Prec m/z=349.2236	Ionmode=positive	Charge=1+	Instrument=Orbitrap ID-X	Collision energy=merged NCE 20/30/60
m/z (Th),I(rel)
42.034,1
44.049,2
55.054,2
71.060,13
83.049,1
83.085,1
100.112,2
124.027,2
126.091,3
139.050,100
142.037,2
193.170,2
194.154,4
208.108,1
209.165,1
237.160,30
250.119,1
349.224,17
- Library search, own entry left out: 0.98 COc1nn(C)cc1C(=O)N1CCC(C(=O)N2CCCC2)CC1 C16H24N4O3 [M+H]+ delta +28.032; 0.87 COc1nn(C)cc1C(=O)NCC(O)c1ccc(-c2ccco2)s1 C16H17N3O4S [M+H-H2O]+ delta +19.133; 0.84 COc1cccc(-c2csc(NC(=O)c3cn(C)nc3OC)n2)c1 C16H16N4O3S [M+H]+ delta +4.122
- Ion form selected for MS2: [M+H]+
- Possible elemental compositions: C18H28N4O3 (+0.5 ppm), C13H29ClN8O (+3.0 ppm), C11H25FN10O2 (+5.0 ppm); 12 CHNOPSFCl formulas within 5 ppm
- Which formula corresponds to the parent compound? C18H28N4O3
- Assign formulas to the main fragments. 237.160 C13H21N2O2+; 194.154 C12H20NO+; 139.050 C6H7N2O2+; 126.091 C7H12NO+; 71.060 C3H7N2+
- Propose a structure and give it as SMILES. COc1nn(C)cc1C(=O)N1CCC(C(=O)N2CCCC(C)C2)CC1
